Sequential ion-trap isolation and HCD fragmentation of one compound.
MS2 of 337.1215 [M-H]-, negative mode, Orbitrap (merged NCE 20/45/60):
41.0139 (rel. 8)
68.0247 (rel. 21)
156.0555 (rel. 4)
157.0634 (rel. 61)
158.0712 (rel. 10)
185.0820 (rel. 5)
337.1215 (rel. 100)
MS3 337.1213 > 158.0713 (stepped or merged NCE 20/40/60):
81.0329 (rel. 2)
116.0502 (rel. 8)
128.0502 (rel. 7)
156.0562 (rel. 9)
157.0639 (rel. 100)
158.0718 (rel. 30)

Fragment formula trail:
C19H18ClN4- -(C10H10ClN)-> C9H8N3-
What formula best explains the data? C19H19ClN4. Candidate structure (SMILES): Clc1cccc(C2(CNC(c3ccccc3)c3ncn[nH]3)CC2)c1. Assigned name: {[1-(3-chlorophenyl)cyclopropyl]methyl}[phenyl(4H-1,2,4-triazol-3-yl)methyl]amine.
